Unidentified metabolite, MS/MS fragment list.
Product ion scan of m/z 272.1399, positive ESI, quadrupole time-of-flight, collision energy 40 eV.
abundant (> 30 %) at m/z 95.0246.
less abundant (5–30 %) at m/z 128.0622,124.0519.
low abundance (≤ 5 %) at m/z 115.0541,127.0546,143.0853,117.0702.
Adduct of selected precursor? [M+H]+. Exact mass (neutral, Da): 271.1321. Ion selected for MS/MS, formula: C15H18N3O2+. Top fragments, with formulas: 128.0622 C10H8+; 124.0519 C5H6N3O+; 95.0246 C4H3N2O+. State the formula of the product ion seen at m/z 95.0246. C4H3N2O+. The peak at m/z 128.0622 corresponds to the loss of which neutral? C5H10N3O2. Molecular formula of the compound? C15H17N3O2. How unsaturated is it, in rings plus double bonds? 9. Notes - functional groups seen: amide, benzene ring, pyrazole. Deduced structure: O=C(NCC1CCOC1c1ccccc1)c1cc[nH]n1.
